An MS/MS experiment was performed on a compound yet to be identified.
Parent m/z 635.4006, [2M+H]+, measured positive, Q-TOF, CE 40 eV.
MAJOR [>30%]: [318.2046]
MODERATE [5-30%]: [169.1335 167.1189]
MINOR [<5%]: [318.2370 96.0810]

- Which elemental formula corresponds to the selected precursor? C30H47N14O2+
- Which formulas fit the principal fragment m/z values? 318.2046 C15H24N7O+; 169.1335 C9H17N2O+; 167.1189 C9H15N2O+; 96.0810 C6H10N+
- What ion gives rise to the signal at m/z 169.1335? C9H17N2O+
- What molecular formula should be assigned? C15H23N7O
- How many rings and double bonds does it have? 8
- List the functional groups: amide; tertiary amine; piperidine; pyrimidine
- Inferred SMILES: c1nc2nc(C)cc(NC3CCN(CC(=O)N(C)C)CC3)n2n1
- Chemical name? N,N-dimethyl-2-[4-({5-methyl-[1,2,4]triazolo[1,5-a]pyrimidin-7-yl}amino)piperidin-1-yl]acetamide
